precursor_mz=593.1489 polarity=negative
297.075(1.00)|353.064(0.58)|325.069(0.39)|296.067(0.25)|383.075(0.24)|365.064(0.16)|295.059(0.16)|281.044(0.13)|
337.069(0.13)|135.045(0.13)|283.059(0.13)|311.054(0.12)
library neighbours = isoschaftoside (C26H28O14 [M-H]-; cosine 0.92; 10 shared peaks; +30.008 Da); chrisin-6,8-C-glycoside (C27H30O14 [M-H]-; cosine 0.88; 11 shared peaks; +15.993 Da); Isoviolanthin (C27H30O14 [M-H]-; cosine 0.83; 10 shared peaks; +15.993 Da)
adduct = [M-H]-
formula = C27H30O15
rdbe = 13
class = Isoflavonoid C-glycosides
np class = Shikimates and Phenylpropanoids; Isoflavonoids; Isoflavones
groups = phenol; alcohol; benzene ring
smiles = O=c1c(-c2ccc(O)cc2)coc2c(C3OC(CO)C(O)C(O)C3O)c(O)c(C3OC(CO)C(O)C(O)C3O)c(O)c12
name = Paniculatin
reported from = Murraya paniculata, Dalbergia nitidula, Dalbergia monetaria
instrument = Orbitrap ID-X
collision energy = NCE 60
